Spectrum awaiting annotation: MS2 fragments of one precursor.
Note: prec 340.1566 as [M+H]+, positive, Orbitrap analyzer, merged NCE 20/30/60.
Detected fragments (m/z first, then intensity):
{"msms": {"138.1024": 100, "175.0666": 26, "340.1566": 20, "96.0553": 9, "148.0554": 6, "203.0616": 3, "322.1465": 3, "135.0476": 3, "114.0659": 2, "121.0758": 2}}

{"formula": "C18H18FN5O", "smiles": "O=C(Cc1ccn(-c2ccc(F)cc2)n1)Nc1cc2n(n1)CCCC2"}
